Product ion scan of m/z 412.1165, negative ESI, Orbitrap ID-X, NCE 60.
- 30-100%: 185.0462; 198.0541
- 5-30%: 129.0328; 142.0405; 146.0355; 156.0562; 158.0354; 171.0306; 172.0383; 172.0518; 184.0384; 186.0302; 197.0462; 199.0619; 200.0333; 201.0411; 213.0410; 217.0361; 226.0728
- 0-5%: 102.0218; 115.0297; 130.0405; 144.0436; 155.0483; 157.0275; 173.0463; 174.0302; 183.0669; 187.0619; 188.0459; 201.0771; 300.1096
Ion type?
[M-H]-
State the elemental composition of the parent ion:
C20H19ClN5O3-
Major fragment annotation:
226.0728 C11H8N5O-, 217.0361 C9H5N4O3-, 201.0411 C9H5N4O2-, 197.0462 C10H5N4O-, 185.0462 C9H5N4O-, 171.0306 C8H3N4O-, 158.0354 C8H4N3O-, 142.0405 C8H4N3-
Assigned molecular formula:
C20H20ClN5O3
Sum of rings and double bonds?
13
What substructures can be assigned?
tertiary amine; aniline nitrogen; nitro; benzene ring; piperazine; pyrimidine; aryl chloride
Which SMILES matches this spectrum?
CC(c1ccccc1Cl)N1CCN(c2cc3nc[nH]c(=O)c3cc2[N+](=O)[O-])CC1
